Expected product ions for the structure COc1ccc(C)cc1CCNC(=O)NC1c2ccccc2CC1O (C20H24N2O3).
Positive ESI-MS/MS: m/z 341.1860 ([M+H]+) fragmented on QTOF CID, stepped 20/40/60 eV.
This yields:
77.038 6 C6H5+
79.054 7 C6H7+
91.054 16 C7H7+
103.054 7 C8H7+
105.070 23 C8H9+
115.054 9 C9H7+
117.070 8 C9H9+
119.086 15 C9H11+
133.065 100 C9H9O+
149.097 55 C10H13O+
150.094 25 C9H12NO+
166.123 8 C10H16NO+
192.102 17 C11H14NO2+
209.129 21 C11H17N2O2+
341.185 3 C20H25N2O3+
